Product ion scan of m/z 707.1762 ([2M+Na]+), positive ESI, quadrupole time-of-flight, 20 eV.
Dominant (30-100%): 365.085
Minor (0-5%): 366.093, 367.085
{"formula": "C17H12F2N4O2", "precursor_ion": "C34H24F4N8NaO4+"}
